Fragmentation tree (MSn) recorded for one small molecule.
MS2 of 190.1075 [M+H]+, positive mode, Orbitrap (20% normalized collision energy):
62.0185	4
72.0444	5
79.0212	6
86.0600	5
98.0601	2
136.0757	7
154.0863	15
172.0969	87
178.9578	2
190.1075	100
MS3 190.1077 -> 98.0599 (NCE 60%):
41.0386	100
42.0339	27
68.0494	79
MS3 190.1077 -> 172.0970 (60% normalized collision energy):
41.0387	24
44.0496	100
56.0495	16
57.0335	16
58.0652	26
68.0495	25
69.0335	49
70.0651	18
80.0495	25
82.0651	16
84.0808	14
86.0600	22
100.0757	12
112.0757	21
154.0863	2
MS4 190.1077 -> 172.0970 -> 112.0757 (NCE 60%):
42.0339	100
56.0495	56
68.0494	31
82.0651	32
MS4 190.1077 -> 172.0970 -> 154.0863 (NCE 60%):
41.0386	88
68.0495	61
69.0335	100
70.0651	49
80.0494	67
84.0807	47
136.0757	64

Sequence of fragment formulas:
C8H16NO4+ -(C3H8O3)-> C5H8NO+
C8H16NO4+ -(H2O)-> C8H14NO3+ -(C2H4O2)-> C6H10NO+
C8H16NO4+ -(H2O)-> C8H14NO3+ -(H2O)-> C8H12NO2+
Molecular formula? C8H15NO4
Chemical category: Indolizidines
Assign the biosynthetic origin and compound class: Alkaloids > Lysine alkaloids > Indolizidine alkaloids
Q: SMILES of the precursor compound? OC1CN2CCC(O)C2C(O)C1O
Name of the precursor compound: castanospermine
Which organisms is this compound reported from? Castanospermum australe
